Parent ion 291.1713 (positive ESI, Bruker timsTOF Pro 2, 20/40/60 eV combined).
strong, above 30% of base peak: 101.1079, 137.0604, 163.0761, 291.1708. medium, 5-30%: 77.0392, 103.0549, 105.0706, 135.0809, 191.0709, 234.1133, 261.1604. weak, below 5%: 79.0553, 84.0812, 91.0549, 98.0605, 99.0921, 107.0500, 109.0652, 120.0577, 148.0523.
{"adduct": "[M+H]+", "formula": "C16H22N2O3", "diagnostic_ions": "77.0392 = phenyl", "rdbe": "7", "smiles": "C1c2ccc(OC)cc2OCC1C(=O)N1CCNCC1C", "name": "1-(7-methoxy-3,4-dihydro-2H-1-benzopyran-3-carbonyl)-2-methylpiperazine"}
